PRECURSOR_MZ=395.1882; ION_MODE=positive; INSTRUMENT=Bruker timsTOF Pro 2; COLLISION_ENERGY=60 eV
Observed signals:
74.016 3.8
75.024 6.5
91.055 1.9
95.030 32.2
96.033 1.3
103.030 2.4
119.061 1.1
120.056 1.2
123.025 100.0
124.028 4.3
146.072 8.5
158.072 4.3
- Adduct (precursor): [M+H]+
- Neutral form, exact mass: 394.1805
- Formula, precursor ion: C22H24FN4O2+
- Identify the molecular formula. C22H23FN4O2
- How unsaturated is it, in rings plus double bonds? 13
- Putative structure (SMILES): N#Cc1ccc(NC2CCOC2C2CCN(C(=O)c3ccccc3F)CC2)nc1
